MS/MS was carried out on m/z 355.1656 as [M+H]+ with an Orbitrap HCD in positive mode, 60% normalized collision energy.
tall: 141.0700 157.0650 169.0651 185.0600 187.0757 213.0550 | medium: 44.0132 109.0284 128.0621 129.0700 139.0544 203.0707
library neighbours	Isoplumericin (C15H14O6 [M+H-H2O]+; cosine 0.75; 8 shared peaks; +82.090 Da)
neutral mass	354.1580
candidate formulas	C20H22N2O4 (+1.0 ppm), C16H29F2O2PS (-3.0 ppm), C10H23FN8O3S (-4.1 ppm), C15H31ClN2OS2 (+4.8 ppm); 30 CHNOPSFCl formulas within 5 ppm
formula	C20H22N2O4
class	Biphenyls and derivatives
smiles	NC(=O)c1cccc(-c2cc(OC(=O)NC3CCCCC3)ccc2O)c1
